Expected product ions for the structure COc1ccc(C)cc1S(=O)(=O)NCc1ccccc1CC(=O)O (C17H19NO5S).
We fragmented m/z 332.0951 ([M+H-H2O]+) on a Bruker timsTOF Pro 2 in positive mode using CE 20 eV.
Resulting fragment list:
• 240.105 118
• 185.027 999
• 146.060 133
• 103.056 167
• 93.071 573
• 91.055 129
• 77.038 101
